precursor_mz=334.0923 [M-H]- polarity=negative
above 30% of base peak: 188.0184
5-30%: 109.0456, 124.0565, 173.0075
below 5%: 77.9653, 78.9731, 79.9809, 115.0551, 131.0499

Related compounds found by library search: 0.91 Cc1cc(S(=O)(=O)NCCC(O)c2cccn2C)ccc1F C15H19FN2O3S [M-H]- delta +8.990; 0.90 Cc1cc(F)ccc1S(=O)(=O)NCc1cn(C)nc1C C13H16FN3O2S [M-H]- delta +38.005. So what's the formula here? C17H18FNO3S. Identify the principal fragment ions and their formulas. 188.0184 C7H7FNO2S-, 173.0075 C7H6FO2S-, 109.0456 C7H6F-, 79.9809 H2NO2S-. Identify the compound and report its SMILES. Cc1cc(F)ccc1S(=O)(=O)NCC1(O)Cc2ccccc2C1. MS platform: Orbitrap ID-X. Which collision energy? 60% (normalized).
